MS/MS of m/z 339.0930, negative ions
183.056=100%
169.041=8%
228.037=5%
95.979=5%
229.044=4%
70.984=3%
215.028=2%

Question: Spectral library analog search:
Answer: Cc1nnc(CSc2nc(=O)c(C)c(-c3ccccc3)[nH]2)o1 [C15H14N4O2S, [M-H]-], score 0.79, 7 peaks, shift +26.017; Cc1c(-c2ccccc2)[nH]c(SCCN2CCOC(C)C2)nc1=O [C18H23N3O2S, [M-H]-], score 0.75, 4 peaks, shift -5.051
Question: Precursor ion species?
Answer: [M-H]-
Question: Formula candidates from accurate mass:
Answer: C17H16N4O2S (+2.6 ppm), C11H19Cl2FN6O (+6.3 ppm), C10H19ClFN6O2P (+6.8 ppm), C14H18Cl2N6 (+9.6 ppm); 90 CHNOPSFCl formulas within 10 ppm
Question: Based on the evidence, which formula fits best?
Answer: C17H16N4O2S
Question: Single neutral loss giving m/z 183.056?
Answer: C6H8N2OS
Question: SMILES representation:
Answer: Cc1c(-c2ccccc2)[nH]c(SCc2nnc(C3CC3)o2)nc1=O
Question: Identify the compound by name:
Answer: 2-{[(5-cyclopropyl-1,3,4-oxadiazol-2-yl)methyl]sulfanyl}-5-methyl-6-phenyl-1,4-dihydropyrimidin-4-one
Question: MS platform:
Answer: Bruker timsTOF Pro 2
Question: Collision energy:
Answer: 60 eV
Question: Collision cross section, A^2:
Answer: 185.0
